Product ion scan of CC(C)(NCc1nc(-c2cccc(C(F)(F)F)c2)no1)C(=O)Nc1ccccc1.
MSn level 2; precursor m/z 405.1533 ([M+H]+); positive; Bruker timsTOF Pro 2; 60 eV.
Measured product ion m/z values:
mz_values: [70.0656,77.0392,94.0654,106.0654,115.0547,117.0704,122.0605,134.0967,145.0263,173.0256,187.0481,227.0794]
intensity_values: [100,5,7,29,3,2,4,49,11,3,16,9]
Collision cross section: 196.2
